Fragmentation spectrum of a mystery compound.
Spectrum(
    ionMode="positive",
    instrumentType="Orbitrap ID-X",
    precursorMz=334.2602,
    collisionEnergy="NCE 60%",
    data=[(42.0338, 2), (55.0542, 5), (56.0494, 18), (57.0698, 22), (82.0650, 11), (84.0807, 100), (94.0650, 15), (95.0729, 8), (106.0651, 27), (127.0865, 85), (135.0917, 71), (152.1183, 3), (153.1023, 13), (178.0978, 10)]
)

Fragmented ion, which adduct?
[M+H]+
Formula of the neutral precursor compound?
C18H31N5O
Any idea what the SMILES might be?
N(C(=O)NCc1cccc(N(C)C)n1)C1CCN(C(C)(C)C)CC1
